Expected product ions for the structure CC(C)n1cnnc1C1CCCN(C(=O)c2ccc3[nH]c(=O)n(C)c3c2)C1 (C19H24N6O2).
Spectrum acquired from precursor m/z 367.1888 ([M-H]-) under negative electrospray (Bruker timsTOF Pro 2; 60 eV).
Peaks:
strong (>30%): 283.1188 151.0987 146.0486
medium (5-30%): 323.1239 268.0967 256.1091 216.0768 202.0612 149.0821 132.0326 82.0400
weak (<5%): 204.0771 172.0515 160.0643 160.0273 131.0249
CCS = 198.9
